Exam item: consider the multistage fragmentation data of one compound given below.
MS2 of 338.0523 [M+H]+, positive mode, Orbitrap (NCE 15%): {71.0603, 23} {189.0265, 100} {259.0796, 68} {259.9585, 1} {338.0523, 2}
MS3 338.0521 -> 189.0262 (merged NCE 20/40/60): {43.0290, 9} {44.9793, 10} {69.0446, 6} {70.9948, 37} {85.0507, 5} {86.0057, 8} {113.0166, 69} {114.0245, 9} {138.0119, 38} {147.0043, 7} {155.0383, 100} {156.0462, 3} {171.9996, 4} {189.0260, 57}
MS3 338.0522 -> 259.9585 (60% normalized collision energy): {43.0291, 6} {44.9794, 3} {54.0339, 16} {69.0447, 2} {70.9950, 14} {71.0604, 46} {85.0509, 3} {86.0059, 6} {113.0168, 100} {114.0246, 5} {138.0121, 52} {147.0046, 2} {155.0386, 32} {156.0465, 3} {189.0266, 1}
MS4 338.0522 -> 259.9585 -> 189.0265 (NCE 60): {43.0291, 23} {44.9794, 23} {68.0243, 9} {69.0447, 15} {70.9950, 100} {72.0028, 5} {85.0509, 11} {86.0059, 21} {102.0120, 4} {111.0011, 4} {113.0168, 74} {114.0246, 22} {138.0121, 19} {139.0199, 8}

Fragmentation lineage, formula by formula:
C8H16N7O2S3+ -(C3H7N3O2S)-> C5H9N4S2+
FORMULA	C8H15N7O2S3
NAME	famotidine
SMILES	NC(N)=Nc1nc(CSCCC(N)=NS(N)(=O)=O)cs1
